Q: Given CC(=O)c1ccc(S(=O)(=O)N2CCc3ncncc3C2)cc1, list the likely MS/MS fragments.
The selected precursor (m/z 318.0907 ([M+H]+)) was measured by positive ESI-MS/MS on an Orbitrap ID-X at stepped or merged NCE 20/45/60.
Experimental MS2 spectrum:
pic 53.0383 / 3, pic 80.0490 / 15, pic 107.0600 / 84 [C6H7N2+], pic 108.0678 / 14 [C6H8N2+], pic 119.0600 / 4 [C7H7N2+], pic 120.0552 / 11 [C6H6N3+], pic 134.0709 / 18 [C7H8N3+], pic 135.0787 / 4 [C7H9N3+], pic 318.0905 / 100 [C15H16N3O3S+]
